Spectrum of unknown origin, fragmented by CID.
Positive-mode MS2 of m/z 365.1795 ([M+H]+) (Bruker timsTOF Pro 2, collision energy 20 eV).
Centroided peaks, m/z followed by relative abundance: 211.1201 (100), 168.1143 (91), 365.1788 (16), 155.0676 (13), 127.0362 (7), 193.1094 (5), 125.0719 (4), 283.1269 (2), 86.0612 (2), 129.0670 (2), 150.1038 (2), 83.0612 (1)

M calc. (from [M+H]+): 365.1795 - 1.0073 = 364.1722 Da
Q: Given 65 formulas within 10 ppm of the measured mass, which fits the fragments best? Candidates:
C15H23F3N4O3 0.0 ppm, 100%
C13H20N10O3 +0.7 ppm, 100%
C10H21FN10O4 -2.5 ppm, 100%
C18H22F2N4O2 +3.1 ppm, 100%
No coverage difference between C18H22F2N4O2 and C13H20N10O3 was observed; formula = C18H22F2N4O2 (+3.1 ppm, RDBE 9).
Key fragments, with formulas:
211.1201 C9H15N4O2+, loss of C9H8F2
155.0676 C9H9F2+, loss of C9H14N4O2
127.0362 C7H5F2+, loss of C11H18N4O2
Matched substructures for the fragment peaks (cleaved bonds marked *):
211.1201 *NC(=O)N1CCOC(c2cnn(C)c2)C1
155.0676 *C(CC)c1ccc(F)cc1F
127.0362 *C(*)c1ccc(F)cc1F
Result: N-[1-(2,4-difluorophenyl)propyl]-2-(1-methyl-1H-pyrazol-4-yl)morpholine-4-carboxamide | C18H22F2N4O2 | c1c(F)ccc(C(CC)NC(=O)N2CCOC(c3cnn(C)c3)C2)c1F
